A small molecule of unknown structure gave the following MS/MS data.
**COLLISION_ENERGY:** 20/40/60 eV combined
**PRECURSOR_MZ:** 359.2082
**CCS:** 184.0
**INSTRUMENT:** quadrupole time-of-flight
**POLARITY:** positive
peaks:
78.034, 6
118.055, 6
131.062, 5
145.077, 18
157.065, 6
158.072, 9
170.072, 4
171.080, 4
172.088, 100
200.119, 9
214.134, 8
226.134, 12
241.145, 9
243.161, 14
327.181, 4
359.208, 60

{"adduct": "[M+H]+", "neutral_mass": "358.2005", "precursor_ion": "C19H27N4O3+", "formula": "C19H26N4O3", "rdbe": "9", "smiles": "COCC(C)(O)C(=O)N1Cc2cnn(-c3ccccn3)c2CC(C)(C)C1"}
